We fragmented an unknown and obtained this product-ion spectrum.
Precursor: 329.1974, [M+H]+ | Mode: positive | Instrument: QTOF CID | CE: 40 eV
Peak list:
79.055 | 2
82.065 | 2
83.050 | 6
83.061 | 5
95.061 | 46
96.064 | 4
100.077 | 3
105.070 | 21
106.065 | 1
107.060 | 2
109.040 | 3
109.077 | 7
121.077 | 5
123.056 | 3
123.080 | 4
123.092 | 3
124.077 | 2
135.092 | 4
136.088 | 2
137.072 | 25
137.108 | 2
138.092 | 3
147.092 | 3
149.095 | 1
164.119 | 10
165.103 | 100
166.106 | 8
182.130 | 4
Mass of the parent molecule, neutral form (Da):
328.1899
Which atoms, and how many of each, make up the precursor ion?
C18H25N4O2+
Write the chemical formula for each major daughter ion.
165.103 C9H13N2O+, 137.072 C7H9N2O+, 95.061 C5H7N2+
The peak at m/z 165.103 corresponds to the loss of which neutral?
C9H12N2O
MolecularFormula:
C18H24N4O2
Compute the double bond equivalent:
9
Predicted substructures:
urea; benzene ring; pyrazole
Inferred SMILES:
Cc1ccccc1CNC(=O)NC1CCCOC1c1cnn(C)c1
